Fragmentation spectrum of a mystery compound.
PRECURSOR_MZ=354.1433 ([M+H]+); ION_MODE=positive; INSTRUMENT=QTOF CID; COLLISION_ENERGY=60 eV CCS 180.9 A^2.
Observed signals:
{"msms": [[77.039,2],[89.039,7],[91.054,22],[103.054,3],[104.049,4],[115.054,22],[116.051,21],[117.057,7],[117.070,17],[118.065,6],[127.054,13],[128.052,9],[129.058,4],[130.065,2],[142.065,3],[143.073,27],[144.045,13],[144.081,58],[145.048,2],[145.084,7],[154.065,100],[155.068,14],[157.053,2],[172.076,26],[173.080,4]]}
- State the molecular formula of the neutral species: C17H18F3N3O2
- SMILES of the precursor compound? CCn1c(C(=O)NC2CCN(CC(F)(F)F)C2=O)cc2ccccc21
